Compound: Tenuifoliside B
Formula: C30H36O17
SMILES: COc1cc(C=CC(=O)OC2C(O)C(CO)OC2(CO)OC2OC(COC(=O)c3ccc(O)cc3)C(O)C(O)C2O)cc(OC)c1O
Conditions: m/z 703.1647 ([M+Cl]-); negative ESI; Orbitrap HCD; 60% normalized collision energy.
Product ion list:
WEAK [up to 5%] at m/z 239.0551.
MEDIUM [5 to 30%] at m/z 93.0338, 175.0027, 179.0338.
STRONG [over 30%] at m/z 137.0235, 190.0261, 205.0493.
